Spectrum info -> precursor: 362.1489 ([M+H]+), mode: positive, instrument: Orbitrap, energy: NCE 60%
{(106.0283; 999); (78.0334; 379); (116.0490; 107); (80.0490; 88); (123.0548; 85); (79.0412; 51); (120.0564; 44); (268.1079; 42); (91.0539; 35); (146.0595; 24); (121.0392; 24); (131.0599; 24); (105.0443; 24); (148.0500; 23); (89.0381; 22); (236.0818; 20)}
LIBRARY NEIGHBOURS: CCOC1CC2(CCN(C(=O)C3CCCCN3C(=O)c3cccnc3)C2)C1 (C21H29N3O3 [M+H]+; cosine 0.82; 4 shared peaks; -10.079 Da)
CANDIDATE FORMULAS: C16H20ClN7O (-0.4 ppm), C13H29ClFN3OS2 (-2.3 ppm), C21H19N3O3 (-2.8 ppm); 39 CHNOPSFCl formulas within 5 ppm
FORMULA: C21H19N3O3
PRECURSOR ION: C21H20N3O3+
FRAGMENTS: 268.1079 C15H14N3O2+, 123.0548 C6H7N2O+, 116.0490 C8H6N+, 106.0283 C6H4NO+, 91.0539 C7H7+, 80.0490 C5H6N+, 79.0412 C5H5N+, 78.0334 C5H4N+
DIAGNOSTIC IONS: 91.0539 = benzyl/tropylium
GROUPS: amide; methoxy; benzene ring; pyridine
SMILES: COc1ccc(C=NNC(=O)c2cccnc2)cc1COc1ccccc1
